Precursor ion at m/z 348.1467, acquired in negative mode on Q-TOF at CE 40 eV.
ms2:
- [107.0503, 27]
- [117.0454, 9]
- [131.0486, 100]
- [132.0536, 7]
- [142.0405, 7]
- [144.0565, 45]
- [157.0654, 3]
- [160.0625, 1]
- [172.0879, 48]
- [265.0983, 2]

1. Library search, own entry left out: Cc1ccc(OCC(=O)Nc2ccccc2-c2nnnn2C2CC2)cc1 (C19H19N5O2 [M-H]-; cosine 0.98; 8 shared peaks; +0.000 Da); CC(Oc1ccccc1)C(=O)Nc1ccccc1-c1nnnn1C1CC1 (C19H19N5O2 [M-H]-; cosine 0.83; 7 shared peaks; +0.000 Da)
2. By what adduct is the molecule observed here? [M-H]-
3. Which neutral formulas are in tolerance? C19H19N5O2 (+0.3 ppm), C19H27NOS2 (+1.6 ppm), C11H20FN7O5 (+8.5 ppm), C8H25Cl2N9O2 (+9.0 ppm); 51 CHNOPSFCl formulas within 10 ppm
4. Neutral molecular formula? C19H19N5O2
5. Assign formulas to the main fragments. 142.0405 C8H4N3-, 131.0486 C9H7O-, 107.0503 C7H7O-
6. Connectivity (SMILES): Cc1ccccc1OCC(=O)Nc1ccccc1-c1nnnn1C1CC1
